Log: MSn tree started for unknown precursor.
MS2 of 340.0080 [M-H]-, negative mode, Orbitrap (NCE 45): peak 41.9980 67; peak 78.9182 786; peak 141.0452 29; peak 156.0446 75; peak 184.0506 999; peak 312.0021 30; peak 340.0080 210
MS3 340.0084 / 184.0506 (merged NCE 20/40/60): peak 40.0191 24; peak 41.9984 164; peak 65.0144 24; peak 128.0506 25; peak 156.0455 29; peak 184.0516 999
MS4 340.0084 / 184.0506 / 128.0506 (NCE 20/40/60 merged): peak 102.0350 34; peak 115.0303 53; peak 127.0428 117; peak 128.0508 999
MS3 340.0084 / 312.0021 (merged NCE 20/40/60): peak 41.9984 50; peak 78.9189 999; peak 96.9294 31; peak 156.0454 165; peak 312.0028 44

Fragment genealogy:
C16H11BrN3O-, minus C6H5Br gives C10H6N3O-, minus CN2O gives C9H6N-
C16H11BrN3O-, minus N2 gives C16H11BrNO-
Formula: C16H12BrN3O
Smiles: O=C(Nc1ccc(-c2ccn[nH]2)cc1)c1ccc(Br)cc1
Name: 4-bromo-N-[4-(1H-pyrazol-3-yl)phenyl]benzamide
